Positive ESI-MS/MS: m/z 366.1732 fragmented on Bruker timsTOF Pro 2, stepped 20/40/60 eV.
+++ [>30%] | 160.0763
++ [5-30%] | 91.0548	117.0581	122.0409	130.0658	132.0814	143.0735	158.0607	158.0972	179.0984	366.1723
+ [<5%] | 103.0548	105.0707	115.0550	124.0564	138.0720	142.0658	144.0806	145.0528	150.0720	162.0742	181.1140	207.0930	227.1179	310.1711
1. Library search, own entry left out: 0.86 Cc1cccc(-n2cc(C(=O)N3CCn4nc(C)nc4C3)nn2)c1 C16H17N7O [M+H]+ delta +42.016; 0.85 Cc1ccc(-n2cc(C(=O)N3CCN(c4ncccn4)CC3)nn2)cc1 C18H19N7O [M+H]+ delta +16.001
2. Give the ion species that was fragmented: [M+H]+
3. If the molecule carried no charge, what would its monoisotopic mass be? 365.1652
4. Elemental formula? C20H20FN5O
5. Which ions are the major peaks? 207.0930 C11H12FN2O+; 181.1140 C10H14FN2+; 179.0984 C10H12FN2+; 150.0720 C9H9FN+; 144.0806 C10H10N+; 138.0720 C8H9FN+; 122.0409 C7H5FN+; 91.0548 C7H7+
6. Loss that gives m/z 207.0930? C9H9N3
7. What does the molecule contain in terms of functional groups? amide; aniline nitrogen; benzene ring; piperazine; aryl fluoride
8. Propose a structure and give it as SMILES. Cc1ccc(-n2cc(C(=O)N3CCN(c4ccccc4F)CC3)nn2)cc1
9. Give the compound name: 1-(2-fluorophenyl)-4-[1-(4-methylphenyl)-1H-1,2,3-triazole-4-carbonyl]piperazine
